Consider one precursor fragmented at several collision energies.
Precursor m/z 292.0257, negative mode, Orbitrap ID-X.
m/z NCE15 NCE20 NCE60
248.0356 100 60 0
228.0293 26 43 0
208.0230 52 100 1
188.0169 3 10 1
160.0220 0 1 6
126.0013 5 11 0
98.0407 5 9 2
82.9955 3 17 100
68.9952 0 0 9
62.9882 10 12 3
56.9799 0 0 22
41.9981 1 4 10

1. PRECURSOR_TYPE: [M-H]-
2. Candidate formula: C11H10F3NO3S
3. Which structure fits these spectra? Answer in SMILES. O=C(c1cccs1)N1CCC(C(=O)O)(C(F)(F)F)C1
